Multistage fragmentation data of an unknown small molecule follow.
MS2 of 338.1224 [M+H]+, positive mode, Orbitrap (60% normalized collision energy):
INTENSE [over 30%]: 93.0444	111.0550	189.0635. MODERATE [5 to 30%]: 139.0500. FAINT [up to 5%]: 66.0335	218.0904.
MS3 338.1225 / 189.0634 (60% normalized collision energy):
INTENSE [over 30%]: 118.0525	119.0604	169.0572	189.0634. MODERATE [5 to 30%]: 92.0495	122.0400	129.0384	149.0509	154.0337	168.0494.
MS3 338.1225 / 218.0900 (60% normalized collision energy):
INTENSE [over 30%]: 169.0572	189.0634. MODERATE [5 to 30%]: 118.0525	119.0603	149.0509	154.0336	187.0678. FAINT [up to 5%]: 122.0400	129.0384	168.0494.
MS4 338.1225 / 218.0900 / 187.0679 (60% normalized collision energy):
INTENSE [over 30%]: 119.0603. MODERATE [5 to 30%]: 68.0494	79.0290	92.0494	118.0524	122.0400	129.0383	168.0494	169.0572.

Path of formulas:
C15H15F3N5O+, minus C7H7N3O gives C8H8F3N2+
C15H15F3N5O+, minus C6H4N2O gives C9H11F3N3+
Predicted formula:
C15H14F3N5O
Output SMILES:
Nc1cccnc1C(=O)N1CCC(c2nccc(C(F)(F)F)n2)C1
